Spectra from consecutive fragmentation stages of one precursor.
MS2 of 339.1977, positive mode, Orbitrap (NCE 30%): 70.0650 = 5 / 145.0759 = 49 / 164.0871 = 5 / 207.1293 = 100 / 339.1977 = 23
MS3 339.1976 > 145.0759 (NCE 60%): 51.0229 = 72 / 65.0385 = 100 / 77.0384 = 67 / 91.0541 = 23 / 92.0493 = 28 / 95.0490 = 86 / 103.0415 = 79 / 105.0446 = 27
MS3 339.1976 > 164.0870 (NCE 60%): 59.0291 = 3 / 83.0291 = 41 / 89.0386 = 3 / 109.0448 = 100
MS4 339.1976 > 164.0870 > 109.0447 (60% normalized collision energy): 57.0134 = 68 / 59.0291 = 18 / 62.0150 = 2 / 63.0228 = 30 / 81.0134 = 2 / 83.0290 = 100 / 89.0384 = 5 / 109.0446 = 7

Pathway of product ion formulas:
C20H24FN4+ -(C11H15FN2)-> C9H9N2+
C20H24FN4+ -(C10H13N3)-> C10H11FN+ -(C3H5N)-> C7H6F+
1. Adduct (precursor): [M+H]+
2. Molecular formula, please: C20H23FN4
3. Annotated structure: c1(F)cccc(CN2CCN(Cc3nc4ccccc4n3C)CC2)c1
